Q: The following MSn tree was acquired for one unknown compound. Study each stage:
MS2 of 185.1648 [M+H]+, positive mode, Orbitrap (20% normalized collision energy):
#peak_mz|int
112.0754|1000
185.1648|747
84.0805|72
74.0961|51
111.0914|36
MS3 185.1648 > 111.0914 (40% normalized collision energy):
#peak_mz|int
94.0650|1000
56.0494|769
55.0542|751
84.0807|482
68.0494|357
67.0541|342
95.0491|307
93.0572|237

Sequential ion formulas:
C10H21N2O+ -(C4H10O)-> C6H11N2+
{"formula": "C10H20N2O", "smiles": "CCC(C)NC(=O)C1CCNCC1"}
